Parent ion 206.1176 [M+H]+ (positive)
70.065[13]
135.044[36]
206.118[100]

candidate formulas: C12H15NO2 (+0.2 ppm), C5H15N7S (-3.1 ppm), C7H16ClN5 (+4.4 ppm)
formula: C12H15NO2
fragments: 135.044 C8H7O2+, 70.065 C4H8N+
smiles: c1cc(CN2CCCC2)ccc1C(=O)O
instrument: Orbitrap ID-X
collision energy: NCE 20%
